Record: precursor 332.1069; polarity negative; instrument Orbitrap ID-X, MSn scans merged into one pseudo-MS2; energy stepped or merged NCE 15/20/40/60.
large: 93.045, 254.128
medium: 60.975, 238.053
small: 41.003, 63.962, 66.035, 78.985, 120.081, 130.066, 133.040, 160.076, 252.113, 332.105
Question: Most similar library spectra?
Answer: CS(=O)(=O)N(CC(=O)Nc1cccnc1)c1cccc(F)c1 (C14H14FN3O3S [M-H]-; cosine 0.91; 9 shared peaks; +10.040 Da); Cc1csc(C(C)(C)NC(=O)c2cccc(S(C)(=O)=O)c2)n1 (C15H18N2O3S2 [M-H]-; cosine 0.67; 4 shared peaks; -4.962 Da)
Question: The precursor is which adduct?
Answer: [M-H]-
Question: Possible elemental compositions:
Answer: C16H19N3O3S (-1.6 ppm), C11H19F4N3O2S (+2.3 ppm), C11H22F3N3OS2 (-4.4 ppm); 34 CHNOPSFCl formulas within 5 ppm
Question: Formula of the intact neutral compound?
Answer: C16H19N3O3S
Question: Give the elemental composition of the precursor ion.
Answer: C16H18N3O3S-
Question: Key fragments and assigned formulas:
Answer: 254.128 C15H16N3O-; 238.053 C11H12NO3S-; 93.045 C5H5N2-
Question: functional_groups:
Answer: amide; aniline nitrogen; sulfonamide; benzene ring; pyridine
Question: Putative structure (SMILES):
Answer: C(=O)(CN(c1cc(C)ccc1C)S(C)(=O)=O)Nc1cccnc1
